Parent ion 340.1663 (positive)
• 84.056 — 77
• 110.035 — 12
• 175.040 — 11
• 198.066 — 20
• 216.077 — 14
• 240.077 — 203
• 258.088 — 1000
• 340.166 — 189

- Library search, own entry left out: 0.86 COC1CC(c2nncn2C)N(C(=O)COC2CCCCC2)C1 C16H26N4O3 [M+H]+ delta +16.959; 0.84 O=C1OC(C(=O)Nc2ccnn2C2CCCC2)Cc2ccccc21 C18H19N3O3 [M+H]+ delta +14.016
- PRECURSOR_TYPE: [M+H]+
- Formulas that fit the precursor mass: C10H23FN7O3P (+1.8 ppm), C19H21N3O3 (+2.2 ppm), C19H24ClF2N (+7.3 ppm); 44 CHNOPSFCl formulas within 10 ppm
- Chemical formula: C19H21N3O3
- SMILES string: N(C(=O)CC1OC(=O)c2ccccc21)c1ccnn1C1CCCCC1
- Instrument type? Bruker timsTOF Pro 2
- CE: 20 eV
- CCS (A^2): 178.2
